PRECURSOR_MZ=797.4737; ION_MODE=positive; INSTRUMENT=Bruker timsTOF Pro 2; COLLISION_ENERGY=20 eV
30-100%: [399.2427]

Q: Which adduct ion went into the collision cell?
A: [2M+H]+
Q: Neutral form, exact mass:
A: 398.2318
Q: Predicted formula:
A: C22H30N4O3
